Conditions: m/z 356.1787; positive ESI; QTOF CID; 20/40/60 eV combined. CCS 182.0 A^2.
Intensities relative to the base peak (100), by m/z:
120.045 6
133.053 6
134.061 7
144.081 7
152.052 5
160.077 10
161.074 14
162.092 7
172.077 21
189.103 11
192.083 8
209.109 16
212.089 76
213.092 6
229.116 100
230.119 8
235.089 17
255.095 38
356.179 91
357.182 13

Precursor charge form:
[M+H]+
Determine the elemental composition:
C17H23F2N3O3
What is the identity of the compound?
3-{1-[2-(difluoromethoxy)phenyl]pyrrolidin-3-yl}-1-(oxan-4-yl)urea
Proposed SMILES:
FC(F)Oc1ccccc1N1CCC(NC(=O)NC2CCOCC2)C1
